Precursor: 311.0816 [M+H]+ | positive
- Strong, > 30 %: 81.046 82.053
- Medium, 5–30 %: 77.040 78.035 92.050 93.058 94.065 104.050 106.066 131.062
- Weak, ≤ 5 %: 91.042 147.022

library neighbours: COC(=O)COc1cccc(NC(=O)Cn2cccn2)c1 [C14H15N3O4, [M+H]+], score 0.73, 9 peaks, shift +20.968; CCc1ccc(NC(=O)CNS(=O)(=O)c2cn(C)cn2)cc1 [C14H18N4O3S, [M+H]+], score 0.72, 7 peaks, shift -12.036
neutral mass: 310.0736
formula: C12H14N4O4S
precursor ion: C12H15N4O4S+
fragments: 106.066 C7H8N+; 82.053 C4H6N2+; 81.046 C4H5N2+
smiles: Cn1cnc(S(=O)(=O)NCCc2cccc(C(=O)O)n2)c1
name: 6-[2-(1-methyl-1H-imidazole-4-sulfonamido)ethyl]pyridine-2-carboxylic acid
instrument: Bruker timsTOF Pro 2
collision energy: 60 eV
ccs: 163.5
